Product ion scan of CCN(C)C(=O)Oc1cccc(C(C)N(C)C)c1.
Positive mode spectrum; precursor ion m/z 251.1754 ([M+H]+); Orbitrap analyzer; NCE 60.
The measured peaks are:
mz:46.065 ab:28 [C2H8N+]
mz:58.029 ab:100 [C2H4NO+]
mz:86.060 ab:57 [C4H8NO+]
